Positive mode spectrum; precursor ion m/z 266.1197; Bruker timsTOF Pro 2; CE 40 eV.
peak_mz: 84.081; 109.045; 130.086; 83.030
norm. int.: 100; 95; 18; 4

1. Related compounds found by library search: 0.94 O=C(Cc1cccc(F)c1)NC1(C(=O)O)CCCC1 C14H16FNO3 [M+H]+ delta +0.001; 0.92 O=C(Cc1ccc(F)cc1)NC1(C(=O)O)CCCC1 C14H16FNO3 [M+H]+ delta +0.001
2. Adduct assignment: [M+H]+
3. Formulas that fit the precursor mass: C7H16FN7OS (+1.2 ppm), C14H16FNO3 (+3.8 ppm), C11H20FNO3S (-8.9 ppm); 17 CHNOPSFCl formulas within 10 ppm
4. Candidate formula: C14H16FNO3
5. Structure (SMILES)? C1(C(=O)O)CCCCN1C(=O)Cc1ccc(F)cc1
